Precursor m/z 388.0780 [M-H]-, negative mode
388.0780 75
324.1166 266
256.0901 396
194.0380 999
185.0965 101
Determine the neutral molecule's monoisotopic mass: 389.0852. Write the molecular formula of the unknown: C20H20ClNO3S. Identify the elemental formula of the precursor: C20H19ClNO3S-. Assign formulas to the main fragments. 185.0965 C13H13O-. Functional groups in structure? amide; sulfone; benzene ring; aryl chloride. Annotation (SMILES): O=C(NCC1CCc2ccccc21)C1(S(=O)(=O)c2ccc(Cl)cc2)CC1. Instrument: Bruker timsTOF Pro 2. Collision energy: 20 eV. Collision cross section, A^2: 191.2.
